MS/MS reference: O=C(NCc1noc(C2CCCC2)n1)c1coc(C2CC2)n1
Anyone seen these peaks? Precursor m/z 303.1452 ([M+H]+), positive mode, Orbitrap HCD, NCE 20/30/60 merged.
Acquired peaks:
53.038 312 C4H5+
56.013 30 C2H2NO+
69.070 147 C5H9+
80.049 198 C5H6N+
96.044 37 C5H6NO+
108.044 43 C6H6NO+
126.055 25
136.040 29 C7H6NO2+
153.066 22 C7H9N2O2+
154.050 999
165.066 576 C8H9N2O2+
169.097 42
189.077 110 C9H9N4O+
207.088 257 C9H11N4O2+
285.135 88 C15H17N4O2+
303.145 327 C15H19N4O3+
